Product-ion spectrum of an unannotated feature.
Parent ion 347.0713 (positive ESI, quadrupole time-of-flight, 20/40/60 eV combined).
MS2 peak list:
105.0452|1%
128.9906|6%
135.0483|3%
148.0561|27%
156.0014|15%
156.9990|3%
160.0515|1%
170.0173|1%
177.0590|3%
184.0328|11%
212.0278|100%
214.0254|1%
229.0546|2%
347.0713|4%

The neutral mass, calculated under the [M+H]+ assumption, is 347.0713 - 1.0073 = 346.0640 Da.
Candidates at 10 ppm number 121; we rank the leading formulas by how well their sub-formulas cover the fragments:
C15H17Cl2FN2O2 -3.1 ppm, 99%
C9H12ClFN10S +0.2 ppm, 98%
C12H13F2N4O4P -0.6 ppm, 98%
C13H13ClF2N4O3 -1.2 ppm, 98%
C16H12ClFN4O2 +2.1 ppm, 98%
Fragment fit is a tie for C16H12ClFN4O2 and C15H17Cl2FN2O2. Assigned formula C16H12ClFN4O2 (+2.1 ppm, RDBE 12).
The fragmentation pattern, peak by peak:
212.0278 C10H8ClFNO+, loss of C6H5N3O
184.0328 C9H8ClFN+, loss of C7H5N3O2
156.0014 C7H4ClFN+, loss of C9H9N3O2
148.0561 C9H7FN+, loss of C7H6ClN3O2
128.9906 C6H3ClF+, loss of C10H10N4O2
Possible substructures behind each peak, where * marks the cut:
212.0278 *C1CC(=O)N(c2ccc(Cl)c(F)c2)C1
156.0014 *CN(*)c1ccc(Cl)c(F)c1
128.9906 *c1ccc(Cl)c(F)c1
Compound: N#Cc1c[nH]c(C(=O)NC2CC(=O)N(c3ccc(Cl)c(F)c3)C2)c1; Formula: C16H12ClFN4O2
